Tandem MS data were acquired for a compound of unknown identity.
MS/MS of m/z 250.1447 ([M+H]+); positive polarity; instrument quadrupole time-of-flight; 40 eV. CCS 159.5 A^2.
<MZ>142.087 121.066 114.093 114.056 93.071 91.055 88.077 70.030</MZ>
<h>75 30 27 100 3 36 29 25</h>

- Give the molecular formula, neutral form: C14H19NO3
- Any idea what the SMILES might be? Cc1ccccc1OCCC(=O)N1CCOCC1
